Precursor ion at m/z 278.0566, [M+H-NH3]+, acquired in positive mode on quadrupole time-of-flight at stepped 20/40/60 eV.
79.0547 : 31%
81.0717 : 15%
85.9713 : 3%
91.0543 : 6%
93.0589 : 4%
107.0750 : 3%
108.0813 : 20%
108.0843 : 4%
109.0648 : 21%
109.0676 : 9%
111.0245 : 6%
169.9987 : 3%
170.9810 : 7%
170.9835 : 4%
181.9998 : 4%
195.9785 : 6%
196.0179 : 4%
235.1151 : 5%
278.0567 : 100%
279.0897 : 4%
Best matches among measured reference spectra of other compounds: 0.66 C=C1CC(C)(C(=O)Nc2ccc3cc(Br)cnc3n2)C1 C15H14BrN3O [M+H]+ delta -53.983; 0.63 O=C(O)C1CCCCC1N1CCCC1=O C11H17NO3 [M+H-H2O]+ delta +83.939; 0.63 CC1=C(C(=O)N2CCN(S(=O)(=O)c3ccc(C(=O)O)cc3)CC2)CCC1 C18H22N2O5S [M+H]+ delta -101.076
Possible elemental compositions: C10H13F3N4OS (-1.2 ppm), C10H19ClN4S2 (+6.5 ppm), C8H18F3N2O2PS (-6.8 ppm), C10H16FN2O5P (-7.5 ppm), C12H20ClO4P (-9.9 ppm); 47 CHNOPSFCl formulas within 10 ppm
Proposed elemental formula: C10H13F3N4OS
Annotated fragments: 109.0648 C7H9O+; 108.0813 C7H10N+; 79.0547 C6H7+
Annotation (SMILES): CC1CCC(C(N)=O)CN1c1nnc(C(F)(F)F)s1
